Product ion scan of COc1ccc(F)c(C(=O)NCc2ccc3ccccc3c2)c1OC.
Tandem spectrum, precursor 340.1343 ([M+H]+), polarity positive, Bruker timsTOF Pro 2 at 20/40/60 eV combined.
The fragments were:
mass:
141.071; 115.055; 183.046; 340.135
I:
100.0; 17.2; 12.7; 10.4
